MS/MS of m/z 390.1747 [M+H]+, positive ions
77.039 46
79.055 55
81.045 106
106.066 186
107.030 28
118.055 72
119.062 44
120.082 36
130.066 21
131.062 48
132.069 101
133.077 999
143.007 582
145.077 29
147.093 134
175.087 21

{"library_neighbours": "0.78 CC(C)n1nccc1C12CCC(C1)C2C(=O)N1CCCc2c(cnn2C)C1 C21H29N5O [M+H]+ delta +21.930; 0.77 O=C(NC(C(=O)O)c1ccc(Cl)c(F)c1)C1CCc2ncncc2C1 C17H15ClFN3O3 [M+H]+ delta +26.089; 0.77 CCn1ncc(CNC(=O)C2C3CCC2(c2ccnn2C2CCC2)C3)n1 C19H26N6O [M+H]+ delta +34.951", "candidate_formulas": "C21H25ClFN3O (+1.0 ppm), C12H27N3O11 (+7.4 ppm), C17H20F5N5 (+9.1 ppm), C14H32NO7PS (+9.5 ppm); 88 CHNOPSFCl formulas within 10 ppm", "formula": "C21H25ClFN3O", "precursor_ion": "C21H26ClFN3O+", "fragments": "143.007 C7H5ClF+", "smiles": "c1(F)ccc(CN(C)C(=O)C2C3CCC2(c2ccnn2C(C)C)C3)c(Cl)c1", "instrument": "Bruker timsTOF Pro 2", "collision_energy": "60 eV", "ccs": "191.2"}
